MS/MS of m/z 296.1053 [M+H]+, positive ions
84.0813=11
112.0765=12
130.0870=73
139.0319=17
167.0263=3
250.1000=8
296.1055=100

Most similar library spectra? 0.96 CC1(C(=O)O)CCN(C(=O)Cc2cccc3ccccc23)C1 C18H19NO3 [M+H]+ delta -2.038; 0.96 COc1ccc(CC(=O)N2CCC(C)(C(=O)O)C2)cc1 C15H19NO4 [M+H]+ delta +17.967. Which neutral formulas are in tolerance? C10H15F2N3O5 (+0.2 ppm), C15H18ClNO3 (+1.7 ppm), C11H16F3N3OS (+4.8 ppm), C8H14F5N3O3 (+8.4 ppm); 36 CHNOPSFCl formulas within 10 ppm. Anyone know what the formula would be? C15H18ClNO3. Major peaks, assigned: 250.1000 C14H17ClNO+; 139.0319 C8H8Cl+; 130.0870 C6H12NO2+; 112.0765 C6H10NO+; 84.0813 C5H10N+. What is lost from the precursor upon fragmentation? CH2O2 (formic acid (or H2O + CO)) to 250.1000. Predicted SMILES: CC1(C(=O)O)CCN(C(=O)CCc2ccccc2Cl)C1. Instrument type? Bruker timsTOF Pro 2. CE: 20 eV. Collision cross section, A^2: 163.9.
